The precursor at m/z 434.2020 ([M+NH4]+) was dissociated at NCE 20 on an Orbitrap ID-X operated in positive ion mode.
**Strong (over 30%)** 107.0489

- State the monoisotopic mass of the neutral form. 416.1682
- Possible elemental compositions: C19H28O10 (-0.2 ppm), C16H29FO11 (-2.9 ppm), C12H25F5N4O6 (-3.0 ppm), C18H31F3O3S2 (+3.6 ppm), C19H30FN2O3PS (-4.1 ppm); 69 CHNOPSFCl formulas within 5 ppm
- Formula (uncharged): C19H28O10
- rdbe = 6
- Structure, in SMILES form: CCC(C)(O)C(O)C(=O)OCc1ccc(OC2OC(CO)C(O)C(O)C2O)cc1
